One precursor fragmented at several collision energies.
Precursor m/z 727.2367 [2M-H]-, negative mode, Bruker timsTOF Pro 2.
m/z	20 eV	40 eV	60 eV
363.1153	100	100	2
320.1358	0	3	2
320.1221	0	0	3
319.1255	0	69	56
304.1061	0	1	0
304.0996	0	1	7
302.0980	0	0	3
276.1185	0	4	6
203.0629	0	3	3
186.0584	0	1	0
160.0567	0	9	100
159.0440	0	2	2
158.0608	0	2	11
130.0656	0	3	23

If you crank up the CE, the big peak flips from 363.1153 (C21H16FN2O3-) to 160.0567 (C10H7FN-).
Q: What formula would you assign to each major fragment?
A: 363.1153 C21H16FN2O3-, 319.1255 C20H16FN2O-, 160.0567 C10H7FN-, 158.0608 C10H8NO-, 130.0656 C9H8N-
Q: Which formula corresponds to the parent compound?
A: C21H17FN2O3
Q: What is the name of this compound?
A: 2-(7-fluoro-2-methylquinoline-4-amido)-2,3-dihydro-1H-indene-2-carboxylic acid
Q: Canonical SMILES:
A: Cc1cc(C(=O)NC2(C(=O)O)Cc3ccccc3C2)c2ccc(F)cc2n1
